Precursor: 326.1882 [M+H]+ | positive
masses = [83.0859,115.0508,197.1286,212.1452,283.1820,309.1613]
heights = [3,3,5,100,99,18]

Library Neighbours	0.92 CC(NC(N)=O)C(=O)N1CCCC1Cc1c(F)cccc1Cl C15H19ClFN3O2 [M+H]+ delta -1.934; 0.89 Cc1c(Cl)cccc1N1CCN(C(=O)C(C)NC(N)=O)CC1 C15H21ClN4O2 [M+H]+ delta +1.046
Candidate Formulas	C17H28NO3P (+0.7 ppm), C13H25F2N3O4 (-1.2 ppm), C16H24FN3O3 (+2.3 ppm), C16H27N3O2S (-4.5 ppm), C14H23F4N3O (+9.8 ppm); 27 CHNOPSFCl formulas within 10 ppm
Formula	C16H24FN3O3
Fragments	309.1613 C16H22FN2O3+; 283.1820 C15H24FN2O2+; 212.1452 C12H19FNO+; 197.1286 C10H17N2O2+; 115.0508 C4H7N2O2+
Smiles	CC(NC(N)=O)C(=O)NC(COc1ccccc1F)C(C)(C)C
Name	2-(carbamoylamino)-N-[1-(2-fluorophenoxy)-3,3-dimethylbutan-2-yl]propanamide
Instrument	Bruker timsTOF Pro 2
Collision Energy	20 eV
Ccs	177.8
